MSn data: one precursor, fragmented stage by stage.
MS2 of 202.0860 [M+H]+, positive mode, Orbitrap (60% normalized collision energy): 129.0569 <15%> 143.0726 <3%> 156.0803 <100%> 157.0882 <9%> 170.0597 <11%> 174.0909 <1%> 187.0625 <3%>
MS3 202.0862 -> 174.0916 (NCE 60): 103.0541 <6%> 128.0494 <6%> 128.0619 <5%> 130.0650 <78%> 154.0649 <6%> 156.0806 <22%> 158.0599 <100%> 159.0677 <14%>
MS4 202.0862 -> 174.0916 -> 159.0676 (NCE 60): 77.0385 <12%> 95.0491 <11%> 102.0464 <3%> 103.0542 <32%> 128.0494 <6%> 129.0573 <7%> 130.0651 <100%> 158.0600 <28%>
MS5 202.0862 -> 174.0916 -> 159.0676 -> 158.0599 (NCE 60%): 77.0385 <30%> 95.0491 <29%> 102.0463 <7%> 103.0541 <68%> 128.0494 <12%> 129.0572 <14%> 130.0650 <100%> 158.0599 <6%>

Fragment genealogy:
C12H12NO2+ -(CO)-> C11H12NO+ -(CH3)-> C10H9NO+ -(H)-> C10H8NO+
{"formula": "C12H11NO2", "smiles": "CC(C(=O)O)c1cnc2ccccc2c1", "name": "2-(quinolin-3-yl)propanoic acid"}
